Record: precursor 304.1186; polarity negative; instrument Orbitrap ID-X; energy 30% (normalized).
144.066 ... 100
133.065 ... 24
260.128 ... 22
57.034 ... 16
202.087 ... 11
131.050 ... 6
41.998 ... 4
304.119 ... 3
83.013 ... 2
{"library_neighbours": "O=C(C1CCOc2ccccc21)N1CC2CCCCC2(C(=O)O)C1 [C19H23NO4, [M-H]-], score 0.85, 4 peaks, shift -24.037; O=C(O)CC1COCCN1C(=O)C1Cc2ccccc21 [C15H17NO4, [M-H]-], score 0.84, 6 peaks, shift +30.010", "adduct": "[M-H]-", "formula": "C16H19NO5", "fragments": "260.128 C15H18NO3-, 202.087 C12H12NO2-, 144.066 C6H10NO3-, 133.065 C9H9O-, 131.050 C9H7O-, 57.034 C3H5O-, 41.998 CNO-", "neutral_losses": "CO2 (carbon dioxide) to 260.128", "smiles": "O=C(O)CC1COCCN1C(=O)C1OCCc2ccccc21"}
